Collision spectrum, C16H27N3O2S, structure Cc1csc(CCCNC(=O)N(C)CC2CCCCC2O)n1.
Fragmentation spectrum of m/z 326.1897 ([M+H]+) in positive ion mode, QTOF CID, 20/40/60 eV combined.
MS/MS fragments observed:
mzs = np.array([73.0108, 88.0395, 95.0862, 112.0223, 126.1286, 140.0538, 142.0502, 144.1393, 183.0595, 185.0564, 326.1903])
intensities = np.array([3, 4, 9, 16, 10, 68, 3, 60, 100, 5, 18])
ann = ["", "", "C7H11+", "C5H6NS+", "C8H16N+", "C7H10NS+", "", "C8H18NO+", "C8H11N2OS+", "", "C16H28N3O2S+"]
CCS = 179.2
